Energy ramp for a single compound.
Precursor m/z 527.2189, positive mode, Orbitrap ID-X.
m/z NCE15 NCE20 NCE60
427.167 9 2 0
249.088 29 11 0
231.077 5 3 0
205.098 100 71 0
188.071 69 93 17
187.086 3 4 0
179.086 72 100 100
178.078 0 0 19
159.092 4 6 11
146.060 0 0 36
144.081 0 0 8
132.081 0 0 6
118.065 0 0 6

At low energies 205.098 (C11H13N2O2+) dominates the spectrum; 179.086 (C14H11+) does so at high energies.
Adduct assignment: [M+H]+
Label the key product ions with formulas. 249.088 C12H13N2O4+, 205.098 C11H13N2O2+, 188.071 C11H10NO2+, 179.086 C14H11+, 178.078 C14H10+, 159.092 C10H11N2+, 146.060 C9H8NO+
Which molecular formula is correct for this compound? C31H30N2O6
Name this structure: Fmoc-D-Trp(Boc)-OH
SMILES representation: CC(C)(C)OC(=O)n1cc(CC(NC(=O)OCC2c3ccccc3-c3ccccc32)C(=O)O)c2ccccc21
